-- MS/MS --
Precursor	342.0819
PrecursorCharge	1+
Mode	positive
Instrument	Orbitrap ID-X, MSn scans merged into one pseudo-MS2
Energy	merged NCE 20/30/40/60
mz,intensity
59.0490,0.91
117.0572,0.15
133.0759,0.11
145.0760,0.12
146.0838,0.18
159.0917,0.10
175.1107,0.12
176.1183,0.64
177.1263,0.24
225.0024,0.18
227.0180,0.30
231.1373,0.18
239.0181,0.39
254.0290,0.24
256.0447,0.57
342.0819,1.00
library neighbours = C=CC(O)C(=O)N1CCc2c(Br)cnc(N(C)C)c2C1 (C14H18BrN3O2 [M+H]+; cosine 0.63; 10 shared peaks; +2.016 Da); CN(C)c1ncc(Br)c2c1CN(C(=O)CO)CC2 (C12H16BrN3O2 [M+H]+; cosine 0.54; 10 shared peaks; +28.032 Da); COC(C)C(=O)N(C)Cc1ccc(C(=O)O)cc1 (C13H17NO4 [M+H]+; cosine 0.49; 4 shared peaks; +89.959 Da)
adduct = [M+H]+
formula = C14H20BrN3O2
fragments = 256.0447 C10H15BrN3+; 254.0290 C10H13BrN3+; 239.0181 C10H12BrN2+; 231.1373 C13H17N3O+; 227.0180 C9H12BrN2+; 225.0024 C9H10BrN2+; 176.1183 C10H14N3+; 59.0490 C3H7O+
smiles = COC(C)C(=O)N1CCc2c(Br)cnc(N(C)C)c2C1
